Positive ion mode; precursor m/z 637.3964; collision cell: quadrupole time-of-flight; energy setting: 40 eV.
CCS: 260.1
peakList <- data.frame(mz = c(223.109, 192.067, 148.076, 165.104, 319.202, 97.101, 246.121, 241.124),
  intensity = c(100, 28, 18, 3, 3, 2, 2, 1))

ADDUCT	[2M+H]+
NEUTRAL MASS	318.1943
FORMULA	C18H26N2O3
FRAGMENTS	223.109 C11H15N2O3+, 192.067 C10H10NO3+, 148.076 C9H10NO+
SMILES	c1(CNC(=O)COC2CCCCC2C)cccc(C(=O)NC)c1
